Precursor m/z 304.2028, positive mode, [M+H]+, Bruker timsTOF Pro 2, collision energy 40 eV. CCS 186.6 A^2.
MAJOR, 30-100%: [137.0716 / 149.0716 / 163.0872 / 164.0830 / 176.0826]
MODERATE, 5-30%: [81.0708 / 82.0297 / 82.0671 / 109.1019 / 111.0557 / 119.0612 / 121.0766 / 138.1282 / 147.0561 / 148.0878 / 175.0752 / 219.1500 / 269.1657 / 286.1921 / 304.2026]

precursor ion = C17H26N3O2+
formula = C17H25N3O2
rdbe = 7
groups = amide, alcohol, pyrimidine
smiles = C1CC(O)(CNC(=O)c2cnc(C3CC3)nc2)CCC1(C)C
